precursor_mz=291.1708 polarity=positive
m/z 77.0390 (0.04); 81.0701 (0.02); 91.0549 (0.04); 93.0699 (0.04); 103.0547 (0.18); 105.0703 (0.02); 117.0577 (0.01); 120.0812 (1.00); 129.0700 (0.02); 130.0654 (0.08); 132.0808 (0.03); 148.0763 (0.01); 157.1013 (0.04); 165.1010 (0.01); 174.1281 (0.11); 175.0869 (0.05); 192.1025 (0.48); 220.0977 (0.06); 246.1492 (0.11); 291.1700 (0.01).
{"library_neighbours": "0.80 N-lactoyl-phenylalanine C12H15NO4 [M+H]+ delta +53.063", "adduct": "[M+H]+", "candidate_formulas": "C9H22N8OS (-0.7 ppm), C16H22N2O3 (+1.7 ppm), C11H22F4N2O2 (+6.1 ppm), C16H22F4 (-7.7 ppm); 14 CHNOPSFCl formulas within 10 ppm", "formula": "C16H22N2O3", "precursor_ion": "C16H23N2O3+", "fragments": "192.1025 C11H14NO2+, 120.0812 C8H10N+, 103.0547 C8H7+", "groups": "amide, benzene ring", "smiles": "CC(OCC1CC1)C(=O)NC(Cc1ccccc1)C(N)=O", "name": "2-[2-(cyclopropylmethoxy)propanamido]-3-phenylpropanamide", "instrument": "Bruker timsTOF Pro 2", "collision_energy": "20/40/60 eV combined", "ccs": "168.3"}
